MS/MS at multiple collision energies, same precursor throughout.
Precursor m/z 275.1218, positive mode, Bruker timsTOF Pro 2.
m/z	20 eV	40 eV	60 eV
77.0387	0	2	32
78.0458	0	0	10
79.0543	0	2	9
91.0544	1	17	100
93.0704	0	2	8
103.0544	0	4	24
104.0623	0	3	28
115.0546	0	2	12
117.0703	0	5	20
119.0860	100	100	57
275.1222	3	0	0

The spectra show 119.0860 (C9H11+) as the strongest signal at low energy, with 91.0544 (C7H7+) taking its place at high energy.
adduct: [M+H]+
formula: C15H18N2OS
smiles: Cc1ccc(C)c(CSCc2nnc(C3CC3)o2)c1
